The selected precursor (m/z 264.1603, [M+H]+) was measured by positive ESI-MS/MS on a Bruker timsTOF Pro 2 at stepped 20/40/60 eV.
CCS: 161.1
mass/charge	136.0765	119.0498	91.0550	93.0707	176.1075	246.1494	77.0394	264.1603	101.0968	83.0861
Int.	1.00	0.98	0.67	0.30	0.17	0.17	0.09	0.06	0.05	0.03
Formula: C15H21NO3
Smiles: Cc1cccc(C(=O)NC(C)(C)C(C)(C)C(=O)O)c1
